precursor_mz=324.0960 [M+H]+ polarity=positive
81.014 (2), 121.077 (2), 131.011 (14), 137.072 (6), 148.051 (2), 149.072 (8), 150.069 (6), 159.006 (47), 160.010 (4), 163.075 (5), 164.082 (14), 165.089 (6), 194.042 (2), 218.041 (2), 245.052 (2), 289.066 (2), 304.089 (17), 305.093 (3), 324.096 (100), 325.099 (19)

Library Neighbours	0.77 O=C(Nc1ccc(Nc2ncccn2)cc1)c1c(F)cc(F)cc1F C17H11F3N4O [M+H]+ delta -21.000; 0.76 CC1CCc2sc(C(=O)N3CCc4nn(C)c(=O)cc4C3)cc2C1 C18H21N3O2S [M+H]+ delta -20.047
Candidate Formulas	C10H18N3O7P (+1.5 ppm), C15H12F3N3O2 (+1.7 ppm), C8H20F2N3O4PS (+2.2 ppm), C13H9N9O2 (+2.5 ppm), C8H17F3N3O5P (+9.1 ppm); 66 CHNOPSFCl formulas within 10 ppm
Formula	C15H12F3N3O2
Fragments	304.089 C15H12F2N3O2+; 164.082 C8H10N3O+; 159.006 C7H2F3O+
Neutral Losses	FH (hydrogen fluoride) to 304.089
Groups	amide; benzene ring; aryl fluoride
Smiles	Cn1nc2c(cc1=O)CN(C(=O)c1c(F)ccc(F)c1F)CC2
Name	2-methyl-6-(2,3,6-trifluorobenzoyl)-2H,3H,5H,6H,7H,8H-pyrido[4,3-c]pyridazin-3-one
Instrument	Bruker timsTOF Pro 2
Collision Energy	stepped 20/40/60 eV
Ccs	172.0
